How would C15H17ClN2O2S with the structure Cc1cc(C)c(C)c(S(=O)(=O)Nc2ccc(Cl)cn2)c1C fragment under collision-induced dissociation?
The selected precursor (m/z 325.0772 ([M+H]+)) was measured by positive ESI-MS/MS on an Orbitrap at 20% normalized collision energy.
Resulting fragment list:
**over 30%** 133.1011 / 134.1089 / 325.0768
**5 to 30%** 127.0057 / 141.0212 / 151.1116 / 190.9675 / 261.1150
